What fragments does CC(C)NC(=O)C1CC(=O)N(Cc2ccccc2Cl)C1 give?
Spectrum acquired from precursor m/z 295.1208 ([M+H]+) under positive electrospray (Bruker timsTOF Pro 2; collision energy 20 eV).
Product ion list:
strong (>30%): 125.016 [C7H6Cl+] 154.042 [C8H9ClN+]
medium (5-30%): 295.121 [C15H20ClN2O2+] 142.087 [C7H12NO2+]
Collision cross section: 168.5
